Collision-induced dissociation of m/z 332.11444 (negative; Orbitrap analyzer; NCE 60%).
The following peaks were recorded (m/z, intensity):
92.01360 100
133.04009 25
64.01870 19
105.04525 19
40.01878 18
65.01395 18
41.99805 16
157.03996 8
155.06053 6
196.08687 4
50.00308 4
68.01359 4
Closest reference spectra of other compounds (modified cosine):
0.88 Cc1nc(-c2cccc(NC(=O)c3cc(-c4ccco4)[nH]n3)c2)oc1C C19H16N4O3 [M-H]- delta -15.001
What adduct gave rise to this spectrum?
[M-H]-
Candidate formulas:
C17H19NO6 (+1.4 ppm), C18H15N5O2 (-2.6 ppm), C11H20FN7S2 (+3.5 ppm), C12H20ClN5O4 (+4.0 ppm), C15H24FNO2S2 (-4.6 ppm); 29 CHNOPSFCl formulas within 5 ppm
Proposed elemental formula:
C18H15N5O2
Sum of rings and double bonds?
14
Structure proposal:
Cc1ccn(-c2cccc(NC(=O)c3cc(-c4ccoc4)n[nH]3)c2)n1
